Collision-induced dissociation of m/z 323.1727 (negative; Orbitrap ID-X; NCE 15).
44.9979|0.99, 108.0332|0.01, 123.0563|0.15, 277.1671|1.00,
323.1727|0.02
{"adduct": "[M+HCOO]-", "formula": "C14H22N4O2", "smiles": "COc1ccc(NC(=O)NCC2CCN(C)CC2)cn1"}
